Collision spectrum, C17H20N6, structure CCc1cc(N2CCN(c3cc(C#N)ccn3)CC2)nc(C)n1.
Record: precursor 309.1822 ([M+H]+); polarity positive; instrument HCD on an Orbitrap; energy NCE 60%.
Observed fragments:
Intense	172.0867 [C10H10N3+]
Moderate	121.0393 123.0914 [C7H11N2+] 136.0992 [C8H12N2+] 137.1071 146.0710 [C8H8N3+] 157.0632 [C9H7N3+] 164.1181 [C9H14N3+]
Faint	68.0491 [C4H6N+] 130.0397 [C7H4N3+] 144.0553 [C8H6N3+] 149.0945 [C8H11N3+]
